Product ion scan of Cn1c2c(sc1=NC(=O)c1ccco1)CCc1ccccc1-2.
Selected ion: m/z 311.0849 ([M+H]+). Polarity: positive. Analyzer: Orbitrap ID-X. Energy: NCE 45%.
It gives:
95.0126 / 100
190.0684 / 8
216.0715 / 8
218.0635 / 14
243.0587 / 12
311.0849 / 15
